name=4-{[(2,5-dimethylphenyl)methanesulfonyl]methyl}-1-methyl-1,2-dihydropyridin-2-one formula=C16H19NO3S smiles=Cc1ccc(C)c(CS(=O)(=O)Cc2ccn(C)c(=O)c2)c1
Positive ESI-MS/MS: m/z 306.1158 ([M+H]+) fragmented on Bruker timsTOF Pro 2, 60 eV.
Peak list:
Big peaks | 123.0684 [C7H9NO+]
Mid-size peaks | 80.0498 [C5H6N+], 91.0545 [C7H7+], 94.0658 [C6H8N+], 103.0547 [C8H7+], 104.0622 [C8H8+], 108.0448 [C6H6NO+], 119.0863 [C9H11+], 122.0609 [C7H8NO+]
Small peaks | 77.0394 [C6H5+], 115.0548, 117.0703 [C9H9+]
CCS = 171.8
